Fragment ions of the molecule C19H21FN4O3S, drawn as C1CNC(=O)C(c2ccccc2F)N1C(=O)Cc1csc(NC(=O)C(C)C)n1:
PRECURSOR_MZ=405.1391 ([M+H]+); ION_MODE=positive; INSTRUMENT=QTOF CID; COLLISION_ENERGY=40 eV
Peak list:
72.044:57[C3H6NO+] 99.055:74[C4H7N2O+] 113.017:639[C4H5N2S+] 124.056:446[C7H7FN+] 141.012:999 143.009:54 150.072:83[C9H9FN+] 155.064:59[C7H11N2S+] 166.067:71[C9H9FNO+] 167.099:766[C9H12FN2+] 183.059:515 184.057:267 195.094:477[C10H12FN2O+] 196.077:52 211.054:206 247.034:48[C12H8FN2OS+] 253.112:95[C11H17N4OS+] 254.100:105 307.103:48[C14H16FN4OS+] 335.097:161[C15H16FN4O2S+]
Ion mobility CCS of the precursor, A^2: 200.2
